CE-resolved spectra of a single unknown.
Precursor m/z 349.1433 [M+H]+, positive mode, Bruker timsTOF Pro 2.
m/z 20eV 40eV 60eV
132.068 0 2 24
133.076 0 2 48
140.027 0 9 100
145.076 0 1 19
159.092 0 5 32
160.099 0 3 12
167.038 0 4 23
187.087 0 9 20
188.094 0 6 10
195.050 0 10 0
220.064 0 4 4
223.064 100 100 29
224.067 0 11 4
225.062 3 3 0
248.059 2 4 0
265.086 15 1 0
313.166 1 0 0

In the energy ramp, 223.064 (C11H12ClN2O+) starts as the base peak and 140.027 (C7H7ClN+) ends as it.
Question: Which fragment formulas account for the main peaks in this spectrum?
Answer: 265.086 C12H14ClN4O+, 223.064 C11H12ClN2O+, 187.087 C11H11N2O+, 167.038 C8H8ClN2+, 159.092 C10H11N2+, 145.076 C9H9N2+, 140.027 C7H7ClN+, 133.076 C8H9N2+
Question: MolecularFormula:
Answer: C17H21ClN4O2
Question: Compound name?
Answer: 1-(3-{[(5-butyl-1,2,4-oxadiazol-3-yl)methyl]amino}-4-chlorophenyl)pyrrolidin-2-one
Question: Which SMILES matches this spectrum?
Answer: CCCCc1nc(CNc2cc(N3CCCC3=O)ccc2Cl)no1
